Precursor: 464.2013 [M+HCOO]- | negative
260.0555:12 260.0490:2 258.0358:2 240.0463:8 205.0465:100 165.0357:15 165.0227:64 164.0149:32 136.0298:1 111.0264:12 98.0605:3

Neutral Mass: 419.2020
Formula: C22H27F2N3O3
Precursor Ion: C23H28F2N3O5-
Fragments: 240.0463 C14H7FNO2-; 205.0465 C12H7F2O-; 164.0149 C8H3FNO2-
Smiles: CC1(C)CN(C(=O)NCc2ccc(Oc3ccccc3F)c(F)c2)CCN1CCO
Instrument: Bruker timsTOF Pro 2
Collision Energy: 60 eV
Ccs: 212.6
